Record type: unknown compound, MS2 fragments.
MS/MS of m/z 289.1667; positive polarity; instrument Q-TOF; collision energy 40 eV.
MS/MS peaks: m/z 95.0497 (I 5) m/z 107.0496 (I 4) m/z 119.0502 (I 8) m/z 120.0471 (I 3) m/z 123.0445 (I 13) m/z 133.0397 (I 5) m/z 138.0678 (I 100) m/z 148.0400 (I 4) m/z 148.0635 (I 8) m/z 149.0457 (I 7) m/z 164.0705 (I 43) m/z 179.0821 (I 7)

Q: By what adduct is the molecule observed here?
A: [M+H]+
Q: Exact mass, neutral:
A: 288.1586
Q: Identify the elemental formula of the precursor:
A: C15H21N4O2+
Q: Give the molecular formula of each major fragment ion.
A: 123.0445 C7H7O2+; 119.0502 C8H7O+; 95.0497 C6H7O+
Q: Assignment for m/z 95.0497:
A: C6H7O+
Q: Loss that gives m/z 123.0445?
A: C8H14N4
Q: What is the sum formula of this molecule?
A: C15H20N4O2
Q: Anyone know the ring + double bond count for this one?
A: 8
Q: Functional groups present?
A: methoxy; benzene ring
Q: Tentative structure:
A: COc1ccc(-c2nnn(CC3(C)CCC3)n2)cc1OC
